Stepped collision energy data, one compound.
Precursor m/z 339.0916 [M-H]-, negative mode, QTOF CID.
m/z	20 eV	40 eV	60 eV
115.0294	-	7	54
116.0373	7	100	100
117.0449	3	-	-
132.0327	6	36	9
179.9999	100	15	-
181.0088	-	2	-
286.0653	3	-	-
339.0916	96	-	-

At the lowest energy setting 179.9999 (C7H4N2O2S-) is the base peak; at the highest, 116.0373 (C7H4N2-) is.
1. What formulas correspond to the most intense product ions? 179.9999 C7H4N2O2S-, 116.0373 C7H4N2-, 115.0294 C7H3N2-
2. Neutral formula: C17H16N4O2S
3. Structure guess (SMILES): [nH]1cc(S(=O)(=O)N(CCC#N)c2cccc(C)c2)c2cccnc12
